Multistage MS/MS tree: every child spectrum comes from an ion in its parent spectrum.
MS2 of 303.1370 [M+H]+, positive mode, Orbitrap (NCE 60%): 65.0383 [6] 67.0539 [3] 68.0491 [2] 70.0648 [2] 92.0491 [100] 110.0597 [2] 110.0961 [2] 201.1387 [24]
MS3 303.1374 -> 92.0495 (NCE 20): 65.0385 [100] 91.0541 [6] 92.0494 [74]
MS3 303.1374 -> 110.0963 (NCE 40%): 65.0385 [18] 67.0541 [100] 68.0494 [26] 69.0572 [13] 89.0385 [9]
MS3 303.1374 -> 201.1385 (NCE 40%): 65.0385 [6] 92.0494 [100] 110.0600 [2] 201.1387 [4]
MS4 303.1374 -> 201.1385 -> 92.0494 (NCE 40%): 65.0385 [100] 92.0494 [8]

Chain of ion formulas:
C16H20ClN4+ -(C10H14ClN3)-> C6H6N+
C16H20ClN4+ -(C9H8ClN3)-> C7H12N+
C16H20ClN4+ -(C3H3ClN2)-> C13H17N2+ -(C7H11N)-> C6H6N+
FORMULA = C16H19ClN4
SMILES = Clc1cnn(C2CC3CCC(C2)N3Cc2cccnc2)c1
